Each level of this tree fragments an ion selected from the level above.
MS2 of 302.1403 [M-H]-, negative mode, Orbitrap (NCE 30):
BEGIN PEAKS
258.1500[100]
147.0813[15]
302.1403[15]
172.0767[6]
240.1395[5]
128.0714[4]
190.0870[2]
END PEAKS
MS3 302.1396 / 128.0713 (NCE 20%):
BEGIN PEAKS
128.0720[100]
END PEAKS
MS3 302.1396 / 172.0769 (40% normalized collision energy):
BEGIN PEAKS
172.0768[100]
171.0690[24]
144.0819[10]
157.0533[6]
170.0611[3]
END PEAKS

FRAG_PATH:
C17H20NO4-, minus C11H10O2 gives C6H10NO2-
C17H20NO4-, minus C6H10O3 gives C11H10NO-
formula: C17H21NO4
smiles: Cc1cc2c(cc1C)OC(C(=O)N1CCCC(C(=O)O)C1)C2
